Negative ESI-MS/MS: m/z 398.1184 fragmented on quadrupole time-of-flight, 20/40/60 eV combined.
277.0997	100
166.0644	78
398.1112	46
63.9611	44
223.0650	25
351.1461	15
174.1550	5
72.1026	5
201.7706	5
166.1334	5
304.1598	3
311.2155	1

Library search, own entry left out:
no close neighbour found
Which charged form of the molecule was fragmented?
[M-H]-
Anyone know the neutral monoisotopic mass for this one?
399.1253
Formula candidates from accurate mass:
C20H21N3O4S (+1.0 ppm), C15H22ClN7O2S (+3.1 ppm), C21H14FN7O (+3.2 ppm), C16H17N9O2S (+7.7 ppm); 148 CHNOPSFCl formulas within 10 ppm
Which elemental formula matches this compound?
C20H21N3O4S
Formula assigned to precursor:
C20H20N3O4S-
Top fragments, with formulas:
277.0997 C17H13N2O2-; 223.0650 C14H9NO2-; 63.9611 O2S-
Give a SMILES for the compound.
CCS(=O)(=O)N1CC(CNC(=O)c2cc(-c3ccco3)nc3ccccc23)C1
